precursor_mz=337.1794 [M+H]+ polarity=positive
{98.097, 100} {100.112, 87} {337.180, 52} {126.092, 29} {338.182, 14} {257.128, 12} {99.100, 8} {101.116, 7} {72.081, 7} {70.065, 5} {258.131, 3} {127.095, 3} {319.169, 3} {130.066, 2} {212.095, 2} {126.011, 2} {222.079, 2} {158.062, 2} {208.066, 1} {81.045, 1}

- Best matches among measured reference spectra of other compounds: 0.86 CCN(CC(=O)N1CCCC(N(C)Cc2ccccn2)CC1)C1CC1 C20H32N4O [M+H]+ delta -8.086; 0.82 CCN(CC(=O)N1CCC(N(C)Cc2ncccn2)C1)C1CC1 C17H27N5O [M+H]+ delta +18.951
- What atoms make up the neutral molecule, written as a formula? C17H25ClN4O
- Assign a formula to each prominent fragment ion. 126.092 C7H12NO+, 100.112 C6H14N+, 98.097 C6H12N+, 72.081 C4H10N+, 70.065 C4H8N+
- Tentative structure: CCN(CC(=O)N1CCN(Cc2ccc(Cl)cn2)CC1)C1CC1
- Which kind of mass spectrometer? Bruker timsTOF Pro 2
- Which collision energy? stepped 20/40/60 eV
- CCS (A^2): 187.8
